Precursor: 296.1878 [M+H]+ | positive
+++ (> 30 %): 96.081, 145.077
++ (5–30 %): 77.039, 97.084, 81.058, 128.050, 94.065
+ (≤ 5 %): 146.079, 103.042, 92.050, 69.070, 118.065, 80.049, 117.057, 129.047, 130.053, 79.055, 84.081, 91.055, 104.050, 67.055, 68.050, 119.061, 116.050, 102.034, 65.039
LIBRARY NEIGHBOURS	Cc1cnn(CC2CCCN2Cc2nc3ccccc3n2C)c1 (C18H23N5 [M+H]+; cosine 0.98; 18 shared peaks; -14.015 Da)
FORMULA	C17H21N5
FRAGMENTS	145.077 C9H9N2+; 128.050 C9H6N+; 96.081 C6H10N+; 81.058 C5H7N+; 77.039 C6H5+
SMILES	Cn1c(CN2CCCC2Cn2cccn2)nc2ccccc21
NAME	1-methyl-2-({2-[(1H-pyrazol-1-yl)methyl]pyrrolidin-1-yl}methyl)-1H-1,3-benzodiazole
INSTRUMENT	Bruker timsTOF Pro 2
COLLISION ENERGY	60 eV
CCS	167.0
